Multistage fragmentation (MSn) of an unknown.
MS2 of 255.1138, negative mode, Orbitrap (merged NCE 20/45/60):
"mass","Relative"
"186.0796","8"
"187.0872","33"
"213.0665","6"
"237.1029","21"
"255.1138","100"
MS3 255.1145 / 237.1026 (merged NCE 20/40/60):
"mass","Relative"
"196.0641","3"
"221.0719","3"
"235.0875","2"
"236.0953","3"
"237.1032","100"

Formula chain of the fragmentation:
C15H15N2O2-, minus H2O gives C15H13N2O-
adduct: [M-H]-
formula: C15H16N2O2
smiles: Cc1cc2[nH]c(=O)cc(C)c2cc1NC(=O)C1CC1
